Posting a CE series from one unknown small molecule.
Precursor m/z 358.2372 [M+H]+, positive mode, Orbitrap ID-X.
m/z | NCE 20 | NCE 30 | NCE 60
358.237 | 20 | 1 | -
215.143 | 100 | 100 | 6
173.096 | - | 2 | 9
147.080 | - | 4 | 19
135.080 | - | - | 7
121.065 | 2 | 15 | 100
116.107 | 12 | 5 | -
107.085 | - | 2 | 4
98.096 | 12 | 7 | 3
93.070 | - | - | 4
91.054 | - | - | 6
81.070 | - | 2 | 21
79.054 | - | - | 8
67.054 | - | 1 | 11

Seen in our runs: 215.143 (C15H19O+) tops the low-energy scan, 121.065 (C8H9O+) tops the high-energy scan.
FRAGMENTS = 215.143 C15H19O+; 147.080 C10H11O+; 121.065 C8H9O+; 116.107 C6H14NO+; 98.096 C6H12N+; 81.070 C6H9+; 67.054 C5H7+
FORMULA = C22H31NO3
SMILES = COc1cccc(CC2(C(=O)NC3CCCCC3O)CC3CCC2C3)c1
